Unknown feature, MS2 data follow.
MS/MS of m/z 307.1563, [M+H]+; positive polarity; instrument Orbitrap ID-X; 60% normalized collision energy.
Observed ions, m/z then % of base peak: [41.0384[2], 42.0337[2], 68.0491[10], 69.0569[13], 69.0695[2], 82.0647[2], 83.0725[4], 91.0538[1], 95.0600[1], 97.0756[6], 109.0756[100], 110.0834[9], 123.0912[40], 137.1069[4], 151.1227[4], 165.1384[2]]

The [M+H]+ assignment implies a neutral mass of 307.1563 - 1.0073 = 306.1490 Da.
Accurate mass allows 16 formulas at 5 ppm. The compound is C17H23ClN2O (-2.8 ppm, 7 rings plus double bonds).
Formulas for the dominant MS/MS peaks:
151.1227 C9H15N2+, loss of C8H9ClO
137.1069 C8H13N2+, loss of C9H11ClO
123.0912 C7H11N2+, loss of C10H13ClO
110.0834 C6H10N2+, loss of C11H14ClO
109.0756 C6H9N2+, loss of C11H15ClO
97.0756 C5H9N2+, loss of C12H15ClO
Annotated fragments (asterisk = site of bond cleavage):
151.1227 *CCCCc1c(C)n[nH]c1C
137.1069 *CCCc1c(C)n[nH]c1C
123.0912 *CCc1c(C)n[nH]c1C
110.0834 *Cc1c(C)n[nH]c1C
Correct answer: Cc1ccc(OCCCCCc2c(C)n[nH]c2C)c(Cl)c1 with formula C17H23ClN2O
